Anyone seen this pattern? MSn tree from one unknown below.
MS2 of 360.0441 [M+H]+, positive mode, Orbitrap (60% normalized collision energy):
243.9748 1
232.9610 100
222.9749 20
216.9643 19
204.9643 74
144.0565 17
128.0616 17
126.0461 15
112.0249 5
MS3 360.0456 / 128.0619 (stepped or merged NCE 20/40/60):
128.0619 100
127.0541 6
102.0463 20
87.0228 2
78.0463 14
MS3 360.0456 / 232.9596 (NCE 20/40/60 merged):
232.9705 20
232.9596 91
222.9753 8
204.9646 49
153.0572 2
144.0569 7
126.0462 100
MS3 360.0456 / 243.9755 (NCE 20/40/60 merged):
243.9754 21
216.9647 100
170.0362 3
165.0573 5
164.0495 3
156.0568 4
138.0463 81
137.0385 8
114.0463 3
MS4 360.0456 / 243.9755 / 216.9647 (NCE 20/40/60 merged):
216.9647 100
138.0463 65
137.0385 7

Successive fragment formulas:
C15H15BrN5O+, minus C5H7BrN5O gives C10H8+
C15H15BrN5O+, minus C4H9N5 gives C11H6BrO+
Formula	C15H14BrN5O
Smiles	CCCn1nnc(NC(=O)c2cccc3c(Br)cccc23)n1
Name	5-bromo-N-(2-propyl-2H-tetraazol-5-yl)-1-naphthamide
